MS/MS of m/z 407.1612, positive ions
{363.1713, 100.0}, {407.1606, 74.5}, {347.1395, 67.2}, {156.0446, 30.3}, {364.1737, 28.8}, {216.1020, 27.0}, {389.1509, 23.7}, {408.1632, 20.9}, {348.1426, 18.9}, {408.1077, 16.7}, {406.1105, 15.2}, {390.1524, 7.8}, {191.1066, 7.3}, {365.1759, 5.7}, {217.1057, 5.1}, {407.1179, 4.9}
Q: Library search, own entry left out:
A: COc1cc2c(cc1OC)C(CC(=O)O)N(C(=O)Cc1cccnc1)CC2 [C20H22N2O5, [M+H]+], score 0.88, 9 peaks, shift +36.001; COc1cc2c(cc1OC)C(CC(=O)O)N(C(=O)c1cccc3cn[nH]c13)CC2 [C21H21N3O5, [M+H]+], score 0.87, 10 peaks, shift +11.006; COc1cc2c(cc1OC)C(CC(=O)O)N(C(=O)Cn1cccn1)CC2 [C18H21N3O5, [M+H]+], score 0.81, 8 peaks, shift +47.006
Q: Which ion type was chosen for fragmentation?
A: [M+H]+
Q: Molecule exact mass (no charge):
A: 406.1529
Q: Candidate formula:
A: C23H22N2O5
Q: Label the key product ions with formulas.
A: 389.1509 C23H21N2O4+; 363.1713 C22H23N2O3+; 347.1395 C21H19N2O3+; 216.1020 C13H14NO2+; 156.0446 C10H6NO+
Q: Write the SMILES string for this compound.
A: COc1cc2c(cc1OC)C(CC(=O)O)N(C(=O)c1cccc3cccnc13)CC2
Q: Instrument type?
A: Bruker timsTOF Pro 2
Q: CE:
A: 20 eV
Q: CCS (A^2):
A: 197.9
